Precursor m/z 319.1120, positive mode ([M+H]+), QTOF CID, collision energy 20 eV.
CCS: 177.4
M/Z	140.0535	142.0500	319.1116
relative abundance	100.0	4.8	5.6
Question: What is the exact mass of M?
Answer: 318.1038
Question: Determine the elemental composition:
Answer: C16H18N2O3S
Question: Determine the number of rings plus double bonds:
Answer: 9
Question: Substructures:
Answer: carboxylic acid, amide, benzene ring, thiazole
Question: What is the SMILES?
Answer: Cc1cnc(C(C)(C)NC(=O)Cc2ccc(C(=O)O)cc2)s1
